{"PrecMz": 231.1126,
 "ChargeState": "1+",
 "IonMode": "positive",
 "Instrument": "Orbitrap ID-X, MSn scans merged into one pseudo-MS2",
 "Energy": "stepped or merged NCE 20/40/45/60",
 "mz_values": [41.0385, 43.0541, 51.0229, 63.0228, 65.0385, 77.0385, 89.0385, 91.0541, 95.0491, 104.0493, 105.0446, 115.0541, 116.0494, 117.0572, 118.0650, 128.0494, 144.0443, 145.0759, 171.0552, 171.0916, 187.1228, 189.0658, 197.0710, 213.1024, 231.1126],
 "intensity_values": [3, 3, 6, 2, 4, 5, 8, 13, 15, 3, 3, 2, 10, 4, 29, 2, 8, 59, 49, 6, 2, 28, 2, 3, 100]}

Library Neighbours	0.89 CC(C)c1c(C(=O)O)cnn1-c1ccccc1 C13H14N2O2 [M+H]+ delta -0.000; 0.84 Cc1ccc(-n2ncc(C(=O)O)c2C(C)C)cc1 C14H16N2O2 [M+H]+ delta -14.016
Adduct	[M+H]+
Formula	C13H14N2O2
Rdbe	8
Smiles	c1cccc(-n2cc(C(=O)O)c(C(C)C)n2)c1
